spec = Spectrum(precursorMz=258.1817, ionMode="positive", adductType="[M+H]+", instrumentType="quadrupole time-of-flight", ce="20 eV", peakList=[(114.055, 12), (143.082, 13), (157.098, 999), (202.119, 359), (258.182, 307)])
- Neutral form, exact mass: 257.1739
- Candidate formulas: C12H23N3O3 (+1.9 ppm), C10H20FN7 (-7.8 ppm), C12H23F4N (-8.7 ppm)
- Molecular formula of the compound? C12H23N3O3
- Assigned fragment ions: 202.119 C8H16N3O3+; 157.098 C7H13N2O2+
- Does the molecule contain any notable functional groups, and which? amide, tertiary amine, morpholine
- Resolved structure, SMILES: CNC(=O)C1CN(CC(=O)NC(C)(C)C)CCO1
